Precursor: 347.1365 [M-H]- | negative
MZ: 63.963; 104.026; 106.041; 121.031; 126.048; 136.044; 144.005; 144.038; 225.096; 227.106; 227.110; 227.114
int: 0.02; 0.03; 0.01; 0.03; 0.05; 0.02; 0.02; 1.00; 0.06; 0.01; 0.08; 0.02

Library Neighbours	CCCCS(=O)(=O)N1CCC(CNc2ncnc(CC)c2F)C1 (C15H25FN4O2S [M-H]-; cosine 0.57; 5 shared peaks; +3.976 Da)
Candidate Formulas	C22H18F2N2 (-0.1 ppm), C14H22F2N4O2S (+1.8 ppm), C19H19F3N2O (-3.4 ppm), C14H25N2O6P (-3.6 ppm), C12H21F5N4S (+8.8 ppm); 69 CHNOPSFCl formulas within 10 ppm
Formula	C14H22F2N4O2S
Name	N-{[1-(butane-1-sulfonyl)pyrrolidin-3-yl]methyl}-4-(difluoromethyl)pyrimidin-2-amine
Smiles	CCCCS(=O)(=O)N1CCC(CNc2nccc(C(F)F)n2)C1
Instrument	Bruker timsTOF Pro 2
Collision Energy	60 eV
Ccs	174.9
